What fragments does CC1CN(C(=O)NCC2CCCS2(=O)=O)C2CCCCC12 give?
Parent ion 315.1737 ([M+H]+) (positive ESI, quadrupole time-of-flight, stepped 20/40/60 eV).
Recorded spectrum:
79.0550 6 C6H7+
81.0707 23 C6H9+
109.0656 19 C7H9O+
109.1020 6 C8H13+
123.1178 7 C9H15+
138.1286 3 C9H16N+
150.0593 3 C5H12NO2S+
166.1238 100 C10H16NO+
315.1745 51 C15H27N2O3S+
Collision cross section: 173.4
